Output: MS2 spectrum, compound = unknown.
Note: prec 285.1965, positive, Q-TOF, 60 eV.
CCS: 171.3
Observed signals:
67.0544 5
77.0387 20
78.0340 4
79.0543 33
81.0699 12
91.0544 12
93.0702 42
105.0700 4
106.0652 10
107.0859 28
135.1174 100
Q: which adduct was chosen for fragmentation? [M+H]+. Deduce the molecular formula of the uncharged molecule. C18H24N2O. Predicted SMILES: CC(NC(=O)C12CC3CC(CC(C3)C1)C2)c1ccccn1.
